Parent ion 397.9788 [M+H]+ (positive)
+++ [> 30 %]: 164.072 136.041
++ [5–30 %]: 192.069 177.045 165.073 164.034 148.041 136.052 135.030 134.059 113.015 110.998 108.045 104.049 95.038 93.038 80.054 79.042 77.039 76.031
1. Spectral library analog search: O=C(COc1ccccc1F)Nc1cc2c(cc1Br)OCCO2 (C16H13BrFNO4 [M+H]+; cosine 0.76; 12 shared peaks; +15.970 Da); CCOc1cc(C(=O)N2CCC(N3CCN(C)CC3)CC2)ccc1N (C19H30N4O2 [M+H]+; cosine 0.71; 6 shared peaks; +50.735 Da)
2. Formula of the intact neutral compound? C16H13BrClNO4
3. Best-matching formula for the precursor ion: C16H14BrClNO4+
4. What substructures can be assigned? amide, benzene ring, aryl chloride, aryl bromide
5. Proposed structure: O=C(COc1ccc(Cl)cc1)Nc1cc2c(cc1Br)OCCO2
6. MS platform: Bruker timsTOF Pro 2
7. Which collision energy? 60 eV
8. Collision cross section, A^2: 184.2
